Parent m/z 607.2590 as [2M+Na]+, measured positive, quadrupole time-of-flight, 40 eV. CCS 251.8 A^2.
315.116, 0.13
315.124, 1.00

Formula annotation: C16H21ClN2O. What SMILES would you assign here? Cc1ccc(C(=O)NCC2CCN(C3CC3)C2)c(Cl)c1.
